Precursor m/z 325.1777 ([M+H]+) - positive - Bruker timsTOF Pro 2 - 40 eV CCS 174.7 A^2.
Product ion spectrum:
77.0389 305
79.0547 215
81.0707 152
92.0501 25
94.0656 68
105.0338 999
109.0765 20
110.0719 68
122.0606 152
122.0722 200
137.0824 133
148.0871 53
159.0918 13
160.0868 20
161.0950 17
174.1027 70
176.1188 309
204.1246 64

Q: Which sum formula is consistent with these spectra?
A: C17H20N6O
Q: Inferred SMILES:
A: N#CCCCn1nnc(C2(NC(=O)c3ccccc3)CCCC2)n1
